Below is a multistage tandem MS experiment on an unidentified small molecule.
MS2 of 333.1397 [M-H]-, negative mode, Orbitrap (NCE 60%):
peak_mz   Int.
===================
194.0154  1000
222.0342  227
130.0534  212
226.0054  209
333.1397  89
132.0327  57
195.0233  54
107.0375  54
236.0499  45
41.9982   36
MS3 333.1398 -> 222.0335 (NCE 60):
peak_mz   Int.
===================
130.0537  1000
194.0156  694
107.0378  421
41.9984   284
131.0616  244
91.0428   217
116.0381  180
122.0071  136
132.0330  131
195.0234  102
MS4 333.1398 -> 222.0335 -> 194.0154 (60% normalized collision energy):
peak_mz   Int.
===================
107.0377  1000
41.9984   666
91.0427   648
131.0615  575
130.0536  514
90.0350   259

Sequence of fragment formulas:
C16H21N4O2S- -(C7H13N)-> C9H8N3O2S- -(CH2N)-> C8H6N2O2S-
1. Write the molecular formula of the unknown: C16H22N4O2S
2. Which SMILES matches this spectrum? O=S1(=O)N=C(CN2CCN(CC3CC3)CC2)Nc2ccccc21
